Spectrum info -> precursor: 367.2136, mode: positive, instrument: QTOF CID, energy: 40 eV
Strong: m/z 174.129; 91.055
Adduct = [M+H]+
Candidate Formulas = C21H26N4O2 (+2.0 ppm), C20H31ClN2O2 (-3.0 ppm), C15H28F2N4O4 (-4.2 ppm), C18H27F5N2 (-8.5 ppm); 42 CHNOPSFCl formulas within 10 ppm
Formula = C21H26N4O2
Fragments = 174.129 C12H16N+, 91.055 C7H7+
Smiles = CN(C(=O)c1cc(=O)[nH]c(C2CC2)n1)C1CCN(Cc2ccccc2)CC1
